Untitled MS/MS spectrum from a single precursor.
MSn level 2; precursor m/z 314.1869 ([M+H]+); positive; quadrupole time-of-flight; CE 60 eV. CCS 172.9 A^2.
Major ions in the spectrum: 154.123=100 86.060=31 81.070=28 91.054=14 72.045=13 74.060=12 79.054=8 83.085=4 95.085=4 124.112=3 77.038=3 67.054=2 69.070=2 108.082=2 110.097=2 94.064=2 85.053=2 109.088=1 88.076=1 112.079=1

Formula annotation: C18H23N3O2
Enter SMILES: c1ccccc1Cc1noc(CN2CCOC3CCCCC32)n1
